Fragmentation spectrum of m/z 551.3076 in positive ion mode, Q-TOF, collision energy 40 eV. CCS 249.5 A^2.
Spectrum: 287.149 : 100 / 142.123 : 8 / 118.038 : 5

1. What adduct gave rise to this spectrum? [2M+Na]+
2. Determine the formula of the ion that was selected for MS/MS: C26H40N8NaO4+
3. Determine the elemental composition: C13H20N4O2
4. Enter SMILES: CCC1CN(C(C)C(=O)Nc2ncccn2)CCO1
5. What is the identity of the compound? 2-(2-ethylmorpholin-4-yl)-N-(pyrimidin-2-yl)propanamide
